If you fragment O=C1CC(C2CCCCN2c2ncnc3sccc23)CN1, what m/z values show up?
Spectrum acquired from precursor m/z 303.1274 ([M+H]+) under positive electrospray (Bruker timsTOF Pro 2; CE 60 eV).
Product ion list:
> 30 %:
135.0018 152.0282 164.0279 190.0441
5–30 %:
77.0384 79.0542 91.0544 110.0061 124.0093 137.0168 163.0328 175.0292 176.0274 178.0433 218.0745
